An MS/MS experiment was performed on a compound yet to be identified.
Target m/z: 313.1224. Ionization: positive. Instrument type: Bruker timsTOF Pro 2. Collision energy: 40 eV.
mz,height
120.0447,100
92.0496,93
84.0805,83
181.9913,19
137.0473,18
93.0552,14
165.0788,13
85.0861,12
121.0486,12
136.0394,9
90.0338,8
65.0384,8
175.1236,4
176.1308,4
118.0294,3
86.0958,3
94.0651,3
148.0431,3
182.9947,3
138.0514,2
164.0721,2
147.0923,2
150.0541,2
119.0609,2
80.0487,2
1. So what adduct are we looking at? [M+H]+
2. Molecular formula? C14H20N2O4S
3. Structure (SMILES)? C1CCCN(S(=O)(=O)Nc2cccc(C(=O)OCC)c2)C1
4. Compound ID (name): ethyl 3-[(piperidine-1-sulfonyl)amino]benzoate
